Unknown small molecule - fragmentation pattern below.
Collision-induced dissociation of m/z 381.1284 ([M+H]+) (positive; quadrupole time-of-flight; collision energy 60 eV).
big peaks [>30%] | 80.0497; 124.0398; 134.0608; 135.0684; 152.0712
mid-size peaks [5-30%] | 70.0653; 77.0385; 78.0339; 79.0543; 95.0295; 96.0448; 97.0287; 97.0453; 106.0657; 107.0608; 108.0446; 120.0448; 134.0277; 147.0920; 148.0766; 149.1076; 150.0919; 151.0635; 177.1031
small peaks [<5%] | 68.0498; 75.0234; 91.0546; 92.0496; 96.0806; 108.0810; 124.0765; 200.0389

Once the [M+H]+ adduct is accounted for, M = 381.1284 - 1.0073 = 380.1211 Da.
Elemental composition C18H21FN2O4S (+1.4 ppm, RDBE 9), picked from 142 formulas within 10 ppm.
Annotated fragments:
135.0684 C8H9NO+, loss of C10H13FNO3S
120.0448 C7H6NO+, loss of C11H16FNO3S
108.0446 C6H6NO+, loss of C12H16FNO3S
106.0657 C7H8N+, loss of C11H14FNO4S
96.0448 C5H6NO+, loss of C13H16FNO3S
95.0295 C6H4F+, loss of C12H18N2O4S
80.0497 C5H6N+, loss of C13H16FNO4S
78.0339 C5H4N+, loss of C13H18FNO4S
70.0653 C4H8N+, loss of C14H14FNO4S; pyrrolinium (proline/pyrrolidine immonium)
The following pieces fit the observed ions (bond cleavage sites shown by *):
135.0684 *CCCn1cc(*)ccc1=O
120.0448 *CCn1cc(*)ccc1=O
108.0446 *Cn1cc(*)ccc1=O
96.0448 *c1ccc(=O)n(*)c1
The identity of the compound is O=c1ccc(S(=O)(=O)N2CCCC2)cn1CCCOc1ccc(F)cc1, formula C18H21FN2O4S.
